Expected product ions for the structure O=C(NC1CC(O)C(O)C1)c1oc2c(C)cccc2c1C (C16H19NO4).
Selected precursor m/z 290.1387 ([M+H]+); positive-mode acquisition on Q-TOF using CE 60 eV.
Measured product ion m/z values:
mz,intensity,formula
77.0387,5,C6H5+
91.0546,83,
102.0463,5,C8H6+
103.0543,6,C8H7+
104.0622,5,C8H8+
115.0547,100,C9H7+
117.0704,79,C9H9+
119.0861,19,C9H11+
127.0548,5,C10H7+
128.0625,12,C10H8+
145.0657,8,C10H9O+
173.0606,57,C11H9O2+
